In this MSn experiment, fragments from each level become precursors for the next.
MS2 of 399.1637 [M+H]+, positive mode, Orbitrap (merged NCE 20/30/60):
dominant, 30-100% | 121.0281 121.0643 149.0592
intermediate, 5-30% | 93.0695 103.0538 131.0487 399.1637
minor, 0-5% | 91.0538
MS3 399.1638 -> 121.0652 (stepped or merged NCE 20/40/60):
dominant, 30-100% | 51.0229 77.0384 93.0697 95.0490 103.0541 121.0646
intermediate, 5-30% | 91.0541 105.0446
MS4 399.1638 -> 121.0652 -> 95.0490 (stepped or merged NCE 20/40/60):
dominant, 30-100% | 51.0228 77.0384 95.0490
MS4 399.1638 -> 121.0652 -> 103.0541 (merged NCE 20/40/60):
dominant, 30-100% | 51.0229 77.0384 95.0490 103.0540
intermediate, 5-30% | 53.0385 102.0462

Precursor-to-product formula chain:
C18H22F3N4O3+ -(C10H13F3N4O2)-> C8H9O+ -(C2H2)-> C6H7O+
C18H22F3N4O3+ -(C10H13F3N4O2)-> C8H9O+ -(H2O)-> C8H7+
Suggest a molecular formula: C18H21F3N4O3
Write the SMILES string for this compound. CCOc1ccccc1C(=O)N1CCC(n2nc(C(F)(F)F)n(C)c2=O)CC1
